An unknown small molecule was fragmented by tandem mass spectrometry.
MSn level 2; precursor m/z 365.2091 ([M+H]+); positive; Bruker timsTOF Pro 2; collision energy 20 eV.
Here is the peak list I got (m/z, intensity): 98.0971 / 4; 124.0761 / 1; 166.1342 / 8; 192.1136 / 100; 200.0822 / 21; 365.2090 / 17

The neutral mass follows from [M+H]+ as 365.2091 - 1.0073 = 364.2018 Da.
Note: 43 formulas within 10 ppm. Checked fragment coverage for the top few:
C12H26ClFN10 +1.0 ppm, 100%
C17H25FN6O2 -1.3 ppm, 100%
C20H24N6O +1.8 ppm, 100%
C15H24F4N6 +5.4 ppm, 100%
C19H28N2O5 +5.5 ppm, 100%
Spectrum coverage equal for C20H24N6O and C15H24F4N6. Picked C20H24N6O, +1.8 ppm, RDBE 12.
Peak-by-peak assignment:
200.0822 C11H10N3O+, loss of C9H15N3
192.1136 C10H14N3O+, loss of C10H11N3
166.1342 C9H16N3+, loss of C11H9N3O
98.0971 C6H12N+, loss of C14H13N5O
Pieces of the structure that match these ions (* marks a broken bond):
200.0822 *C(=O)Nc1cn(-c2ccccc2)nc1C
192.1136 *C(=O)N1CCC(Cn2cccn2)CC1
166.1342 *N1CCC(Cn2cccn2)CC1
98.0971 *CC1CCN(*)CC1
Identified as Cc1nn(-c2ccccc2)cc1NC(=O)N1CCC(Cn2cccn2)CC1 (molecular formula C20H24N6O).
